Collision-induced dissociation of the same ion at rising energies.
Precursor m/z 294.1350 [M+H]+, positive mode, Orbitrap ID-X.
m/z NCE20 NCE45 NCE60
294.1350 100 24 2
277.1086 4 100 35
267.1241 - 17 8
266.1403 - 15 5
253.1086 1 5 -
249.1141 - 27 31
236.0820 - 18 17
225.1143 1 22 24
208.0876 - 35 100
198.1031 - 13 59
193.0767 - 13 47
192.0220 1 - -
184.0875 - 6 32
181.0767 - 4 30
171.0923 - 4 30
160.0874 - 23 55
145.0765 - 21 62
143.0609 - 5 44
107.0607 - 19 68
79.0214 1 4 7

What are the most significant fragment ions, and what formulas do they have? 277.1086 C16H13N4O+, 266.1403 C15H16N5+, 184.0875 C11H10N3+, 171.0923 C11H11N2+, 160.0874 C9H10N3+, 145.0765 C9H9N2+, 143.0609 C9H7N2+, 107.0607 C6H7N2+
Which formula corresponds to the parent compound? C16H15N5O
Write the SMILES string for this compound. Cc1ccc2ncnc(N3Cc4nc(C)[nH]c(=O)c4C3)c2c1
